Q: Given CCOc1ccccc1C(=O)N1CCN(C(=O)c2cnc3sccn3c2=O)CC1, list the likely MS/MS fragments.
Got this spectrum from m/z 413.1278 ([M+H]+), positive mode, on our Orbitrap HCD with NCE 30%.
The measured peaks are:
- +++ (above 30% of base peak): 121.0646 149.0595
- ++ (5-30%): 178.9910 197.0016
- + (below 5%): 121.0283 131.0490
